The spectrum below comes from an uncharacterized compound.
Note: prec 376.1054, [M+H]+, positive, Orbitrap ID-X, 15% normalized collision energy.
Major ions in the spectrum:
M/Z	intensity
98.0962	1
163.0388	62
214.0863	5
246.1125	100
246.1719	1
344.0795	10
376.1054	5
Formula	C18H18ClN3O4
Smiles	COC(=O)c1ccccc1C(=O)N1CCCC(Oc2ncc(Cl)cn2)C1
